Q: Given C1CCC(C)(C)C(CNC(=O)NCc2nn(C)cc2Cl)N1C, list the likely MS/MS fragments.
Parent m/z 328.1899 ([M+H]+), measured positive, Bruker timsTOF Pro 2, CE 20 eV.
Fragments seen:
'328.190','100' C15H27ClN5O+
'183.150','84' C10H19N2O+
'157.170','43' C9H21N2+
'140.144','11' C9H18N+
CCS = 177.7
